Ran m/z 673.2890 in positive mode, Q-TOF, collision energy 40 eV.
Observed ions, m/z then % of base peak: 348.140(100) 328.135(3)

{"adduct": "[2M+Na]+", "neutral_mass": "325.1489", "formula": "C17H21F2NO3", "precursor_ion": "C34H42F4N2NaO6+"}
